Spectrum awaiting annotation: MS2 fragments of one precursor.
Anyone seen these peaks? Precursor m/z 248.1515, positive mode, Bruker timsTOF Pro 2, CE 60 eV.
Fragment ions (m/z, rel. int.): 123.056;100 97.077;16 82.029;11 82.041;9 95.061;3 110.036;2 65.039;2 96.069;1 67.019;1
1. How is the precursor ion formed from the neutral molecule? [M+H]+
2. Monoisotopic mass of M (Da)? 247.1433
3. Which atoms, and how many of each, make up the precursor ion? C12H18N5O+
4. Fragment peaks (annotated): 123.056 C6H7N2O+, 97.077 C5H9N2+, 82.041 C3H4N3+
5. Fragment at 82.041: C3H4N3+
6. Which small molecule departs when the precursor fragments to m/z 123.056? C6H11N3
7. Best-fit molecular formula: C12H17N5O
8. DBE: 7
9. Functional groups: amide, pyrazole
10. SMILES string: CCCn1nc(C)c(C(=O)Nc2cn[nH]c2)c1C
